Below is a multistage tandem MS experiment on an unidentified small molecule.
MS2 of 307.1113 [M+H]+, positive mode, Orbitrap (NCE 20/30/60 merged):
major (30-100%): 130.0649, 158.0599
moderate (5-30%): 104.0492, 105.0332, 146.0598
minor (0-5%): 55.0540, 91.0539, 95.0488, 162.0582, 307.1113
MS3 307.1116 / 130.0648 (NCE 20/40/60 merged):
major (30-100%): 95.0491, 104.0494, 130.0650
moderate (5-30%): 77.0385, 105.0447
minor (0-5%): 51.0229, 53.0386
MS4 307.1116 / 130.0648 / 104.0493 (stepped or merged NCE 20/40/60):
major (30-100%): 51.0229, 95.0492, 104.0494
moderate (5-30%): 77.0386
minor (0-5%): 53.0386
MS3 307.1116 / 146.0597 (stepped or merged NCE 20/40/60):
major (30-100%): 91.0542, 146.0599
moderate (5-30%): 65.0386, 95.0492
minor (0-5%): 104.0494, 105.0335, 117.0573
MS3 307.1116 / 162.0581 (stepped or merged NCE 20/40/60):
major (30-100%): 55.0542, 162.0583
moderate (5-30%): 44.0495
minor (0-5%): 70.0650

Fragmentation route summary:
C15H19N2O3S+, minus C6H11NO3S gives C9H8N+, minus C2H2 gives C7H6N+
C15H19N2O3S+, minus C6H11NO2S gives C9H8NO+
C15H19N2O3S+, minus C9H7NO gives C6H12NO2S+
- Deduce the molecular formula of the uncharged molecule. C15H18N2O3S
- Translate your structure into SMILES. CN(Cc1cnc(-c2ccccc2)o1)C1CCS(=O)(=O)C1
